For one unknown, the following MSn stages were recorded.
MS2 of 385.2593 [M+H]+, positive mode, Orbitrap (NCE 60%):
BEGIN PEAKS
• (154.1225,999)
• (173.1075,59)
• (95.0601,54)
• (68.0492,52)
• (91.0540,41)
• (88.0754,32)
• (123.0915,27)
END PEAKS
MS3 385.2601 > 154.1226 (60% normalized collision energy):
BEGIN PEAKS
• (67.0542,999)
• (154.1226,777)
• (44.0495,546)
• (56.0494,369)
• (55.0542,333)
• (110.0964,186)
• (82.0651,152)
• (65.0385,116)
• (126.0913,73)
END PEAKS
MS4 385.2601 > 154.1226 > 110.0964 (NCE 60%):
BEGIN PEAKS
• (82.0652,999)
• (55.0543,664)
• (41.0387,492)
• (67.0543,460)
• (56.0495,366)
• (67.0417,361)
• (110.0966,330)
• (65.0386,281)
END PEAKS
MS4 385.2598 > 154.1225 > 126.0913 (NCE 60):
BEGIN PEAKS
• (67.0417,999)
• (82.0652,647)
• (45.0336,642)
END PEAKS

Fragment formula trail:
C22H33N4O2+ -(C13H17N3O)-> C9H16NO+ -(C2H4O)-> C7H12N+
C22H33N4O2+ -(C13H17N3O)-> C9H16NO+ -(C2H4)-> C7H12NO+
1. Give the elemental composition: C22H32N4O2
2. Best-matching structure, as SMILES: n1(C)nccc1C1=CC2CCC(C1)N2C(=O)CC1(N2CCOCC2)CCCC1
